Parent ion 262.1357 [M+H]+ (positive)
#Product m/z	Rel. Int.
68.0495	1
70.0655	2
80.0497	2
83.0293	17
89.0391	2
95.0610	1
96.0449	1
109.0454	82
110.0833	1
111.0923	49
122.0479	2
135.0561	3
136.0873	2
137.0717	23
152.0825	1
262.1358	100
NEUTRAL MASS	261.1277
FORMULA	C14H16FN3O
DIAGNOSTIC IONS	109.0454 = fluorobenzyl
SMILES	Cc1nn(C)c(C)c1C(=O)NCc1ccccc1F
INSTRUMENT	Bruker timsTOF Pro 2
COLLISION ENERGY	20/40/60 eV combined
CCS	163.8
